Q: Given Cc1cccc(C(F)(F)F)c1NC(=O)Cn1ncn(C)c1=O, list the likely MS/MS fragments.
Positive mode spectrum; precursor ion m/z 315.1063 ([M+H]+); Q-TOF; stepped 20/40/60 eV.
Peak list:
strong (>30%): 112.051
medium (5-30%): 140.046 255.088 315.107
weak (<5%): 188.069 275.094 297.096
